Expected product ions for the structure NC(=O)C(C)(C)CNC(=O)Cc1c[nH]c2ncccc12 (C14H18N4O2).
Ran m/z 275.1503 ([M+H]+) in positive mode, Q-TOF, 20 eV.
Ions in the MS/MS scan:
72.080: 5 C4H10N+; 131.061: 30 C8H7N2+; 159.056: 33 C9H7N2O+; 188.083: 9 C10H10N3O+; 230.129: 62 C13H16N3O+; 258.124: 100 C14H16N3O2+; 275.150: 12 C14H19N4O2+
CCS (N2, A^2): 171.0
